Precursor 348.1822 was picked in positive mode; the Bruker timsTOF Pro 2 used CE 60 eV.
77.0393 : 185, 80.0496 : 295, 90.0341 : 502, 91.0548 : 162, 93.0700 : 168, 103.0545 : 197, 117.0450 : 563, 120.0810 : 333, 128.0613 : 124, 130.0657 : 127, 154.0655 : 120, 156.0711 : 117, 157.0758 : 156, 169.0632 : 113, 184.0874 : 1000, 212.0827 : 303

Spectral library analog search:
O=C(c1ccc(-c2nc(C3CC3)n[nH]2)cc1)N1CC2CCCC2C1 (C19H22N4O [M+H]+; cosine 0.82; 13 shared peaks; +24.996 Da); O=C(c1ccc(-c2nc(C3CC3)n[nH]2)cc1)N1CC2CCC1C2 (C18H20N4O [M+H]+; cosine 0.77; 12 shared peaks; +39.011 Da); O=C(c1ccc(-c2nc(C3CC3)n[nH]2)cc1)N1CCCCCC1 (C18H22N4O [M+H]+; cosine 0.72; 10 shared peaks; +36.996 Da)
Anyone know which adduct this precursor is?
[M+H]+
Neutral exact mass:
347.1746
Possible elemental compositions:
C20H21N5O (+0.9 ppm), C16H29NO5S (-5.0 ppm), C9H23F2N7O5 (+5.9 ppm); 41 CHNOPSFCl formulas within 10 ppm
Predicted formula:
C20H21N5O
What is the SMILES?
O=C(c1ccc(-c2nc(C3CC3)n[nH]2)cc1)N1CCCC1c1ccc[nH]1
